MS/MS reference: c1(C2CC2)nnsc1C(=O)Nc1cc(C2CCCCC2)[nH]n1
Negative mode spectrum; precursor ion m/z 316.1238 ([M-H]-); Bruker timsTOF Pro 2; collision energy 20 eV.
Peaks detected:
strong (>30%): 190.0986 [C10H12N3O-] 316.1239 [C15H18N5OS-]
medium (5-30%): 97.0122 228.1508
